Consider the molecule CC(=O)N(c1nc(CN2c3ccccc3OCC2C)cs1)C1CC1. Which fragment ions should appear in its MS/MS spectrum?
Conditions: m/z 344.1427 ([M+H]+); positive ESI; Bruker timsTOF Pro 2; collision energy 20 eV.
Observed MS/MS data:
High [above 30% of base peak]: 344.144; 302.133; 195.059
Mid [5-30%]: 197.059; 186.092; 153.049
Low [below 5%]: 304.132; 128.017; 120.069; 82.065
Collision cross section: 176.1
